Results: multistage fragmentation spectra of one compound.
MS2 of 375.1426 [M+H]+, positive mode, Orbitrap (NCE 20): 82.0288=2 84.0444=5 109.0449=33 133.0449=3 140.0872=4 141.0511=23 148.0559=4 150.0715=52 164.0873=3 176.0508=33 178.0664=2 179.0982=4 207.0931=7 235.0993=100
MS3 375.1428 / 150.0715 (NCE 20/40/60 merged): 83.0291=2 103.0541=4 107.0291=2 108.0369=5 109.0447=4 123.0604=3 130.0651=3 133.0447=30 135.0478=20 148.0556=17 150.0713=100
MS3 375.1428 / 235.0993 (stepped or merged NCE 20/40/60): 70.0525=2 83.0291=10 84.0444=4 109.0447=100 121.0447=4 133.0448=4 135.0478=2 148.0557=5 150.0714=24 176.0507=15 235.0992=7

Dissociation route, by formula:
C19H18F3N4O+, minus C10H9F2N3O gives C9H9FN+
C19H18F3N4O+, minus C8H6F2 gives C11H12FN4O+
Question: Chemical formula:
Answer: C19H17F3N4O
Question: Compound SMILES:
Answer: CC(c1ccc(F)c(F)c1)N(C)C(=O)c1cn(Cc2cccc(F)c2)nn1
